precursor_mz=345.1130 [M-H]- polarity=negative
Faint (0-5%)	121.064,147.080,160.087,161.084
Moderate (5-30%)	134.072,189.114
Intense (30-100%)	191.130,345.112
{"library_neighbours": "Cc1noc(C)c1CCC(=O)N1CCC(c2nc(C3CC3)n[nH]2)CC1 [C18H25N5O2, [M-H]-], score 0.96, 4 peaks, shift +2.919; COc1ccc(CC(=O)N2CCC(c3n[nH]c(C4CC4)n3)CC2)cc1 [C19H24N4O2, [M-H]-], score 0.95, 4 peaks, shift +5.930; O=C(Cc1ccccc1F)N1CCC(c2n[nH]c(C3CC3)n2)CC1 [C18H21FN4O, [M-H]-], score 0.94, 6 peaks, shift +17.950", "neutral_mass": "346.1197", "candidate_formulas": "C17H19ClN4O2 (+1.8 ppm), C16H23ClO6 (+5.7 ppm), C20H23FS2 (-6.5 ppm), C22H19ClN2 (-9.8 ppm); 89 CHNOPSFCl formulas within 10 ppm", "formula": "C17H19ClN4O2", "smiles": "O=C(c1ccc(O)c(Cl)c1)N1CCC(c2n[nH]c(C3CC3)n2)CC1", "instrument": "Bruker timsTOF Pro 2", "collision_energy": "stepped 20/40/60 eV", "ccs": "193.4"}
